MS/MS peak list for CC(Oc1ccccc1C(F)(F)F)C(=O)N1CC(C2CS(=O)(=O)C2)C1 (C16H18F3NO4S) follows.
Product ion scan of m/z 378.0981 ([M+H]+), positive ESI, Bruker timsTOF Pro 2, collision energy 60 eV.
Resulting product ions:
[
m=169.0467 h=10
m=158.0606 h=9
m=149.0401 h=100
m=146.0606 h=15
m=143.0308 h=31
m=132.0459 h=20
m=131.0497 h=13
m=123.0247 h=8
m=121.0456 h=8
m=120.0444 h=9
m=108.0820 h=10
m=104.0502 h=8
m=101.0392 h=12
m=95.0299 h=14
m=91.0551 h=12
m=82.0658 h=12
m=81.0708 h=13
m=79.0550 h=28
m=77.0394 h=21
]
